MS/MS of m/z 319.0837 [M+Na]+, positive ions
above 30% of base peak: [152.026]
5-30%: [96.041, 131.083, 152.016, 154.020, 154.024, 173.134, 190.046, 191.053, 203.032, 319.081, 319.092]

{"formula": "C12H16N4O3S", "smiles": "CCc1nnc(NC(=O)NC(COC)c2ccco2)s1", "instrument": "Bruker timsTOF Pro 2", "collision_energy": "20 eV", "ccs": "177.1"}
